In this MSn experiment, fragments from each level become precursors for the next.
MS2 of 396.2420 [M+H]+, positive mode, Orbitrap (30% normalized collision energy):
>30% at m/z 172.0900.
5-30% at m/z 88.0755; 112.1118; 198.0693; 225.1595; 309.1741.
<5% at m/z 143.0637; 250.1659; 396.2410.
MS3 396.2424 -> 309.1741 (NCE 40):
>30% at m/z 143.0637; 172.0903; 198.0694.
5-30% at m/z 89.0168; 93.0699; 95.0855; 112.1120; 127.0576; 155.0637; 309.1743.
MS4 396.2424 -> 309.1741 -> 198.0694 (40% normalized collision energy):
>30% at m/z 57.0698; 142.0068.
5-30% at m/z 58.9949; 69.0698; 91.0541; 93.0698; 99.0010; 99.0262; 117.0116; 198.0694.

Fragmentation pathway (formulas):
C19H34N5O2S+ -(C4H9NO)-> C15H25N4OS+ -(C7H13N)-> C8H12N3OS+
{"formula": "C19H33N5O2S", "smiles": "CC(C)(C)c1nnc(CNC(=O)NCC2(N3CCOCC3)CCCCC2)s1"}
